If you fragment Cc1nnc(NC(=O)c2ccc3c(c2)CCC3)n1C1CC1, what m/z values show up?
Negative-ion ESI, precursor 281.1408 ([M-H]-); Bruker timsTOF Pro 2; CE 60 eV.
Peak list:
185.072 999
123.030 204 C4H3N4O-
183.056 87
115.055 47 C9H7-
CCS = 175.6
